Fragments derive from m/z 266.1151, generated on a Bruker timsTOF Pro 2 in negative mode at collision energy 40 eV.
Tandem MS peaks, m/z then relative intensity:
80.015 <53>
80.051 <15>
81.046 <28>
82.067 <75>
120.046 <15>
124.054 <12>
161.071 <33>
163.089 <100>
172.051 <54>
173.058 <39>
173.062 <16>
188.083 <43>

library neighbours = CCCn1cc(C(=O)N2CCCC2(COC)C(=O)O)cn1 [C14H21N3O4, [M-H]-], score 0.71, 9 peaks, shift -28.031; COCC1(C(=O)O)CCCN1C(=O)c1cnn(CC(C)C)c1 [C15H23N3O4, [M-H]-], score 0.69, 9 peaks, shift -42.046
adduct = [M-H]-
neutral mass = 267.1219
candidate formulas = C12H17N3O4 (+1.8 ppm), C10H19F2N3OS (+2.6 ppm), C15H16F3N (-4.1 ppm), C12H20ClF2NO (+8.3 ppm); 15 CHNOPSFCl formulas within 10 ppm
formula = C12H17N3O4
precursor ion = C12H16N3O4-
fragments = 172.051 C9H6N3O-; 163.089 C9H11N2O-; 82.067 C5H8N-
groups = carboxylic acid; amide; methoxy; pyrrolidine; pyrazole
smiles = COCC1(C(=O)O)CCCN1C(=O)c1cnn(C)c1
name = 2-(methoxymethyl)-1-(1-methyl-1H-pyrazole-4-carbonyl)pyrrolidine-2-carboxylic acid
